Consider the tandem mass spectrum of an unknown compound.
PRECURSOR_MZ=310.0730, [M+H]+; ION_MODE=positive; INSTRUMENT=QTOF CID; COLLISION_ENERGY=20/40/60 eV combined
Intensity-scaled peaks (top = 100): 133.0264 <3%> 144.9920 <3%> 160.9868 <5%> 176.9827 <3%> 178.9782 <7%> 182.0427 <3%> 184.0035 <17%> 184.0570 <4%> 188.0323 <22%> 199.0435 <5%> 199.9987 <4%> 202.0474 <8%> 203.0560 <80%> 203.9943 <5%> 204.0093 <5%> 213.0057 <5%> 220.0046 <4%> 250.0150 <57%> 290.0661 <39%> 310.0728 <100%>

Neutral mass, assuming [M+H]+: 310.0730 - 1.0073 = 309.0657 Da.
Mass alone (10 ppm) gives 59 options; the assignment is C12H14F3NO3S, error +3.5 ppm, RDBE 5.
Fragment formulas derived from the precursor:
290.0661 C12H14F2NO3S+, loss of hydrogen fluoride (FH)
250.0150 C9H7F3NO2S+, loss of C3H8O
220.0046 C8H5F3NOS+, loss of C4H10O2
213.0057 C9H5F2NOS+, loss of C3H10FO2
202.0474 C9H7F3NO+, loss of C3H8O2S
188.0323 C8H5F3NO+, loss of C4H10O2S
184.0570 C9H8F2NO+, loss of C3H7FO2S
133.0264 C6H4F3+, loss of C6H11NO3S
The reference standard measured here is 4-(propane-1-sulfonyl)-8-(trifluoromethyl)-3,4-dihydro-2H-1,4-benzoxazine, C12H14F3NO3S, CCCS(=O)(=O)N1CCOc2c1cccc2C(F)(F)F.
